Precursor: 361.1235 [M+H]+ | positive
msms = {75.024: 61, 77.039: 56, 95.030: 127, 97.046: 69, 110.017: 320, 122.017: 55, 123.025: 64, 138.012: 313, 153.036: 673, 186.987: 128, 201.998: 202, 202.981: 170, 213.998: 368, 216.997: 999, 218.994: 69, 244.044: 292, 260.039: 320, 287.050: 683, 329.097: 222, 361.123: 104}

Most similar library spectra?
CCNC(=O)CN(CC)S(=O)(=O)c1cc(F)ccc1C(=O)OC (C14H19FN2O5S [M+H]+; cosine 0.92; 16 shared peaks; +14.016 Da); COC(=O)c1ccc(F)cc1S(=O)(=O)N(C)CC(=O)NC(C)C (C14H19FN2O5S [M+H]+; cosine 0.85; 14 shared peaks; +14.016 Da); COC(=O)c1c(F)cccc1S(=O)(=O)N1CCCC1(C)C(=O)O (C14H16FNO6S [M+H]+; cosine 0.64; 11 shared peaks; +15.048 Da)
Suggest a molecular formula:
C15H21FN2O5S
Precursor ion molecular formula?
C15H22FN2O5S+
Structural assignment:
CCN(CC(=O)NC(C)C)S(=O)(=O)c1cccc(F)c1C(=O)OC
Instrument:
Bruker timsTOF Pro 2
Which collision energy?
stepped 20/40/60 eV
Collision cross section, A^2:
174.3
